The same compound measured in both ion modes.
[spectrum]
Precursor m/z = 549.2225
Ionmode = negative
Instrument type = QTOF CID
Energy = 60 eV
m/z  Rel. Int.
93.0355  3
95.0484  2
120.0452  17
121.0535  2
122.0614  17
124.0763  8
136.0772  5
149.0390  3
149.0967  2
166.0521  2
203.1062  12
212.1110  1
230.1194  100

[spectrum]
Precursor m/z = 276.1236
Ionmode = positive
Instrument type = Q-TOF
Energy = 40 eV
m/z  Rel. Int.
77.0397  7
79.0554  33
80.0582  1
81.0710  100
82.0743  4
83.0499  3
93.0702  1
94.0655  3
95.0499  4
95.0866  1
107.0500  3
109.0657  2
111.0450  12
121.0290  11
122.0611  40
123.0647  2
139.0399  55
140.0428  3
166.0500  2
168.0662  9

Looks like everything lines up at 275.1149 from 549.2225 as [2M-H]-; 275.1163 from 276.1236 as [M+H]+ neutral.
{"formula": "C15H17NO4", "fragments": "from the [M+H]+ precursor, 139.0399 C7H7O3+, 122.0611 C7H8NO+, 111.0450 C6H7O2+, 81.0710 C6H9+, 79.0554 C6H7+", "smiles": "C1C(C(=O)N2CCc3occc3C2C(=O)O)CC2CC12"}
